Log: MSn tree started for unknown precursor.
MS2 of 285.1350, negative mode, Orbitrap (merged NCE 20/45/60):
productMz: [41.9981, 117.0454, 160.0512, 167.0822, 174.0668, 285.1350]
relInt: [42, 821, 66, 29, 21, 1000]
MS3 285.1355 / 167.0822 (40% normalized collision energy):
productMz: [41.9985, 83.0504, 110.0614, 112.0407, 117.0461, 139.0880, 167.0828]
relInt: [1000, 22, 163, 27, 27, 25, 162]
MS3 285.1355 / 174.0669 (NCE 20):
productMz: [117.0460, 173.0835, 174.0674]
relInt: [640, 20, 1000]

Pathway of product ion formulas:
C15H17N4O2-, minus C7H6N2 gives C8H11N2O2-
C15H17N4O2-, minus C6H9NO gives C9H8N3O-
Precursor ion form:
[M-H]-
State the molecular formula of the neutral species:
C15H18N4O2
Give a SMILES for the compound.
CNC(=O)C1CCCC1NC(=O)c1ccc2[nH]ccc2n1
